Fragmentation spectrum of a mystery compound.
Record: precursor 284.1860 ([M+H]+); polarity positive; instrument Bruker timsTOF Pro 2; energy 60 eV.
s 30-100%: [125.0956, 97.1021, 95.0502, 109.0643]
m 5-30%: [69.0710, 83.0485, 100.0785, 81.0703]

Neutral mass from [M+H]+: 284.1860 - 1.0073 = 283.1787 Da.
My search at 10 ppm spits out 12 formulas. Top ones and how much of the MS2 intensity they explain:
C15H25NO4 +1.3 ppm, 97%
C16H21N5 -3.4 ppm, 78%
C13H22FN5O -7.5 ppm, 97%
C15H26ClN3 -9.9 ppm, 78%
Parsimony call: C15H25NO4 (+1.3 ppm, RDBE 4) beats C13H22FN5O, which covers the fragments equally but needs more heteroatom kinds.
Annotated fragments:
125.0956 C8H13O+, loss of C7H13NO3
109.0643 C7H9O+, loss of C8H17NO3
97.1021 C7H13+, loss of C8H13NO4
95.0502 C6H7O+, loss of C9H19NO3
83.0485 C5H7O+, loss of C10H19NO3
81.0703 C6H9+, loss of C9H17NO4
69.0710 C5H9+, loss of C10H17NO4
The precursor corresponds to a C15H25NO4 species with structure COC(=O)C1(NC(=O)C2C(C)(C)C2(C)C)CCOCC1.
